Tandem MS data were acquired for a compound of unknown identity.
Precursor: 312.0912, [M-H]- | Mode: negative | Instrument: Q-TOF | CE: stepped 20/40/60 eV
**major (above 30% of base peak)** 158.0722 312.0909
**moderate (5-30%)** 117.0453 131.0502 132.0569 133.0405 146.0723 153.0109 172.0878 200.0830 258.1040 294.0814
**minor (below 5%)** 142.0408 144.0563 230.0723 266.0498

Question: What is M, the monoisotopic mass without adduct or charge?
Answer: 313.0982
Question: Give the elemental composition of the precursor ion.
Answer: C17H15ClN3O-
Question: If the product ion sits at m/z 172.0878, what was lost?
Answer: C7H5ClO
Question: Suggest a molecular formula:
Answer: C17H16ClN3O
Question: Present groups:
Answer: benzene ring; morpholine; imidazole; aryl chloride
Question: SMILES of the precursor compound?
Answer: Clc1ccccc1C1CN(c2nc3ccccc3[nH]2)CCO1
